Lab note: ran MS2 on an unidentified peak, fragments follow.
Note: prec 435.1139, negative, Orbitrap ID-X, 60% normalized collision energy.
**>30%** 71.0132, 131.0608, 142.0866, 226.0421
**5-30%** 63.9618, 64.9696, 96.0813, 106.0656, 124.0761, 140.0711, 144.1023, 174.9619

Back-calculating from [M-H]-, 435.1139 + 1.0073 yields a neutral mass of 436.1212 Da.
Mass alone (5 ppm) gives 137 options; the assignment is C21H25ClN2O4S, error -2.7 ppm, RDBE 10.
Main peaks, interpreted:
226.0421 C14H9ClN-, loss of C7H15NO4S
142.0866 C7H12NO2-, loss of C14H12ClNO2S
131.0608 C8H7N2-, loss of C13H17ClO4S
124.0761 C7H10NO-, loss of C14H14ClNO3S
96.0813 C6H10N-, loss of C15H14ClNO4S
71.0132 C3H3O2-, loss of C18H21ClN2O2S
63.9618 O2S-, loss of C21H24ClN2O2
Observed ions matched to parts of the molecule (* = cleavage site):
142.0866 *NCCCCCCC(=O)O
124.0761 *NCCCCCCC(*)=O
96.0813 *CCCCCCN*
71.0132 *CCC(=O)O
What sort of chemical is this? Fatty Acyls / Fatty acids and conjugates
Assigned: Tianeptine / C21H25ClN2O4S / CN1c2ccccc2C(NCCCCCCC(=O)O)c2ccc(Cl)cc2S1(=O)=O
